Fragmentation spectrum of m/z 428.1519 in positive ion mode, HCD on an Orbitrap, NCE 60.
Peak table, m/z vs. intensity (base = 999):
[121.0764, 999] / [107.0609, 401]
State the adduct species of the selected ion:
[M]+
What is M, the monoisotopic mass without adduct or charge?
428.1518
Formula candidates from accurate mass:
C21H24N4O4S (+1.5 ppm), C18H31ClF2N2OS2 (-2.3 ppm), C17H23F2N6O3P (-3.0 ppm); 103 CHNOPSFCl formulas within 5 ppm
Q: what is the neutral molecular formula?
C21H24N4O4S
Rings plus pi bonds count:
12
